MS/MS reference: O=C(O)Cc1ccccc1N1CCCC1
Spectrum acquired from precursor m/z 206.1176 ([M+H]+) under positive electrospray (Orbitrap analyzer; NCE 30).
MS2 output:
- LARGE [> 30 %]: 160.112
- MEDIUM [5–30 %]: 118.065 / 146.060 / 188.107 / 206.118
- SMALL [≤ 5 %]: 147.104
